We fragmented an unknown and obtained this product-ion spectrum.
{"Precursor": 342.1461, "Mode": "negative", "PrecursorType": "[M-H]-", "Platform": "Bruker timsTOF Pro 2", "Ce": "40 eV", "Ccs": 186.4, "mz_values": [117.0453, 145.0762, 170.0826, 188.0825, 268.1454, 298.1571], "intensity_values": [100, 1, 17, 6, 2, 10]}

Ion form [M-H]-; neutral M computed as 342.1461 + 1.0073 = 343.1534.
Searched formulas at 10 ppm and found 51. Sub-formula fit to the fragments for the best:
C18H21N3O4 +0.5 ppm, 100%
C11H21N9O2S -1.5 ppm, 100%
C15H22FN3O5 -2.8 ppm, 100%
C13H22ClN7O2 +3.0 ppm, 100%
Equal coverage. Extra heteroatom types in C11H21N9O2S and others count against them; C18H21N3O4 stands (+0.5 ppm, RDBE 10).
Given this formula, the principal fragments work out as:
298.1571 C17H20N3O2-, loss of carbon dioxide (CO2)
188.0825 C10H10N3O-, loss of C8H10O3
170.0826 C8H12NO3-, loss of C10H8N2O
117.0453 C7H5N2-, loss of C11H15NO4
Substructure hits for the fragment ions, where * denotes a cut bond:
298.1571 *C12CCOCC1CN(C(=O)C(C)n1cnc3ccccc31)C2
188.0825 *N(*)C(=O)C(C)n1cnc2ccccc21
170.0826 *N1CC2COCCC2(C(=O)O)C1
117.0453 *n1cnc2ccccc21
We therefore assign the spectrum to CC(C(=O)N1CC2COCCC2(C(=O)O)C1)n1cnc2ccccc21, a compound of formula C18H21N3O4.
